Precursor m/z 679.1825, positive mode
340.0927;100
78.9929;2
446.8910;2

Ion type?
[2M+H]+
Neutral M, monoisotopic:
339.0864
What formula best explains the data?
C12H16F3N3O3S
Compute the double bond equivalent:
5
Identity:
N-(1,1-dioxo-1lambda6-thiolan-3-yl)-1-ethyl-N-methyl-3-(trifluoromethyl)-1H-pyrazole-4-carboxamide
2D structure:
CCn1cc(C(=O)N(C)C2CCS(=O)(=O)C2)c(C(F)(F)F)n1
MS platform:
Bruker timsTOF Pro 2
Energy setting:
20 eV
Collision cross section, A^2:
232.3
